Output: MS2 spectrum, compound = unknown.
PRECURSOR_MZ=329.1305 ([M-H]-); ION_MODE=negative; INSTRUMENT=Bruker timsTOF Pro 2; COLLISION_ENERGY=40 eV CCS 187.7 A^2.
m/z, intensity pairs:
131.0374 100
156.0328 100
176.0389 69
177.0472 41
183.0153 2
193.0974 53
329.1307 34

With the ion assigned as [M-H]-, the free molecule has mass 329.1305 + 1.0073 = 330.1378.
Elemental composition C18H19FN2O3 (-0.6 ppm, RDBE 10), picked from 58 formulas within 10 ppm.
Subformula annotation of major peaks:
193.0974 C10H13N2O2-, loss of C8H5FO
177.0472 C9H6FN2O-, loss of C9H12O2
176.0389 C9H5FN2O-, loss of C9H13O2
156.0328 C9H4N2O-, loss of C9H14FO2
Portions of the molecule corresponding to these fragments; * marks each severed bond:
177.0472 *Nc1cc(-c2ccccc2F)on1
176.0389 *Nc1cc(-c2ccccc2F)on1
156.0328 *Nc1cc(-c2ccccc2*)on1
Structure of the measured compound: rac-(1R,2S)-N-[5-(2-fluorophenyl)-1,2-oxazol-3-yl]-2-(oxan-4-yl)cyclopropane-1-carboxamide, C18H19FN2O3, C1CC(C2CC2C(=O)Nc2cc(-c3ccccc3F)on2)CCO1.
